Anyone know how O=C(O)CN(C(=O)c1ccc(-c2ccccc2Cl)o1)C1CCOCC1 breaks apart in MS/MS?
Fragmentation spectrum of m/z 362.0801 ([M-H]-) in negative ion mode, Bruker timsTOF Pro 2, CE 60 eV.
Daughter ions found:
medium [5-30%] at m/z 91.9914, 202.9920.
large [above 30% of base peak] at m/z 122.0238, 128.0721, 135.0003, 169.0293, 177.0119, 206.0821.
Collision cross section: 196.6
